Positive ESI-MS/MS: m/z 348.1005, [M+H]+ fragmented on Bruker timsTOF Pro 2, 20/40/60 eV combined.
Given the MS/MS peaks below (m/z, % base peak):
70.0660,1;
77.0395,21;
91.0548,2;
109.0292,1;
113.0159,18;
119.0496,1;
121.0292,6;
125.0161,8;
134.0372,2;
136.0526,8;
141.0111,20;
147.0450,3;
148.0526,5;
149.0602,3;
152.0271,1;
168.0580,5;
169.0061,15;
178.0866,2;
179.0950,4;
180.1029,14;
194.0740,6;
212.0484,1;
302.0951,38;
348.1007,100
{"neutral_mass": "347.0924", "neutral_losses": "CH2O2 (formic acid (or H2O + CO)) to 302.0951", "diagnostic_ions": "125.0161 = chlorobenzyl, 77.0395 = phenyl", "formula": "C18H18ClNO4", "rdbe": "10", "smiles": "CN(CC1COc2ccccc2O1)C(C(=O)O)c1cccc(Cl)c1"}
